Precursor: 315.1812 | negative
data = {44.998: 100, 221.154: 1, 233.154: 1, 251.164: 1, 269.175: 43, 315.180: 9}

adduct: [M+HCOO]-
candidate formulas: C15H26O4 (-0.4 ppm), C16H27FS (+4.6 ppm)
formula: C15H26O4
precursor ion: C16H27O6-
fragments: 269.175 C15H25O4-
rdbe: 3
class: Organic oxygen compounds > Organooxygen compounds > Alcohols and polyols
np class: Terpenoids > Sesquiterpenoids > Drimane sesquiterpenoids
name: 12-Hydroxy-6-epi-albrassitriol
smiles: CC1(C)CCCC2(C)C1C(O)C=C(CO)C2(O)CO
main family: Trichocomaceae
instrument: Orbitrap ID-X
collision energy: NCE 20%
